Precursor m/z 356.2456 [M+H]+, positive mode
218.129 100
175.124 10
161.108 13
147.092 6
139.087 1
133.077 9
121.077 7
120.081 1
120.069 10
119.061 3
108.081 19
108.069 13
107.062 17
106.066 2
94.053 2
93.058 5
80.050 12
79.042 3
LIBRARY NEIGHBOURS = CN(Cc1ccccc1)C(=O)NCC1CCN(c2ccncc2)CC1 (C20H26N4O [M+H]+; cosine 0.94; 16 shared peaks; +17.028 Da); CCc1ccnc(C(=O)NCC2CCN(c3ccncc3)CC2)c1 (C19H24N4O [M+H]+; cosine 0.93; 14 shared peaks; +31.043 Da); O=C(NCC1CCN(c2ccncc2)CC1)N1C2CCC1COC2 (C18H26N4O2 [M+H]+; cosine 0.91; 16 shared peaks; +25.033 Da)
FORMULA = C20H29N5O
FRAGMENTS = 218.129 C12H16N3O+; 175.124 C11H15N2+; 161.108 C10H13N2+; 120.069 C7H8N2+; 108.081 C7H10N+; 108.069 C6H8N2+; 107.062 C6H7N2+; 80.050 C5H6N+
GROUPS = urea; pyridine; piperidine
SMILES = c1cc(CN(C)C(=O)NCC2CCN(c3ccncc3)CC2)cn1CC
INSTRUMENT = Bruker timsTOF Pro 2
COLLISION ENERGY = 60 eV
